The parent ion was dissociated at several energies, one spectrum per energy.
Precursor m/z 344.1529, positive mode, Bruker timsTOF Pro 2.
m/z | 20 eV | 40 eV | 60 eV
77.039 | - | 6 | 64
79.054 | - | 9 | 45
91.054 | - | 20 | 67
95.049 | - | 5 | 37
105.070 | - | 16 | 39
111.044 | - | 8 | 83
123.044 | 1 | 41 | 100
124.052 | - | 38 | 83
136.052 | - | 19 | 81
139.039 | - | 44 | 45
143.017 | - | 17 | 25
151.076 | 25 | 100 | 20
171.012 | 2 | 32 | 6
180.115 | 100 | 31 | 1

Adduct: [M+H]+
Formula: C16H25NO5S
Smiles: CCOc1cc(S(=O)(=O)NCC2CCCO2)c(OCC)cc1C
